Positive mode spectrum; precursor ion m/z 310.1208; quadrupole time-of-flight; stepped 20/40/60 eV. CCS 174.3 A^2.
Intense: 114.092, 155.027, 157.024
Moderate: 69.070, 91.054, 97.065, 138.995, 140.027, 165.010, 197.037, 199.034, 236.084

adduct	[M+H]+
formula	C16H20ClNO3
smiles	COC(=O)CC(NC(=O)C1CCCC1)c1ccc(Cl)cc1
